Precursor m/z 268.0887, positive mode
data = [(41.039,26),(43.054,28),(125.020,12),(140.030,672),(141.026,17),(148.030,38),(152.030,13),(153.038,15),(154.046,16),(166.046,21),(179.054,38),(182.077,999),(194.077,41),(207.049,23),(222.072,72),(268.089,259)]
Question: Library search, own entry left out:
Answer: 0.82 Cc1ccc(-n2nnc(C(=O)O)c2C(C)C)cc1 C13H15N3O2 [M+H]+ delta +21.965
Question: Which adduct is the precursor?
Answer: [M+H]+
Question: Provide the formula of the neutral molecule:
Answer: C12H11F2N3O2
Question: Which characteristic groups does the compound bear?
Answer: carboxylic acid, benzene ring, aryl fluoride
Question: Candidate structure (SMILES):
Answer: CC(C)c1c(C(=O)O)nnn1-c1ccc(F)cc1F
Question: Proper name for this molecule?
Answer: 1-(2,4-difluorophenyl)-5-(propan-2-yl)-1H-1,2,3-triazole-4-carboxylic acid
Question: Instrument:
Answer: Orbitrap ID-X
Question: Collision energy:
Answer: NCE 20/30/60 merged
